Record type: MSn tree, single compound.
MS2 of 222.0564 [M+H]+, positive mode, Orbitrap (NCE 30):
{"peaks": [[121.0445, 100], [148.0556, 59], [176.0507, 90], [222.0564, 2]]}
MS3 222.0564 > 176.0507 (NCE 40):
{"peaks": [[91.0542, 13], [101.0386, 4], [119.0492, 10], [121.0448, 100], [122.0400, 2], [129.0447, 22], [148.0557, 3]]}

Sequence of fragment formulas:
C11H9FNO3+ -(CH2O2)-> C10H7FNO+
Q: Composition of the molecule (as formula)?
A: C11H8FNO3
Q: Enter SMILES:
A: O=C(O)Cc1coc(-c2ccc(F)cc2)n1
Q: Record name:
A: 2-[2-(4-fluorophenyl)-1,3-oxazol-4-yl]acetic acid
